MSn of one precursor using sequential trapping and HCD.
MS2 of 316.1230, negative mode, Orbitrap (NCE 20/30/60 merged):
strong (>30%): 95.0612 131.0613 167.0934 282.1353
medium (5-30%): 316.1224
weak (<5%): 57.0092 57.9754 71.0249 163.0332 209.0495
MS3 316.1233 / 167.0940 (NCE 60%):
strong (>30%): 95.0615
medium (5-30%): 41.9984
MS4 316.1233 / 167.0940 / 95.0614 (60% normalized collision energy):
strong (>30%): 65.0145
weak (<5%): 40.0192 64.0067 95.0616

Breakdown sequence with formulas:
C15H18N5OS-, minus C8H7NS gives C7H11N4O-, minus C2H4N2O gives C5H7N2-
- Precursor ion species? [M-H]-
- Which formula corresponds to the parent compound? C15H19N5OS
- Propose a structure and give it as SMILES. Cc1cccc(NC(=S)NNC(=O)Cn2nc(C)cc2C)c1
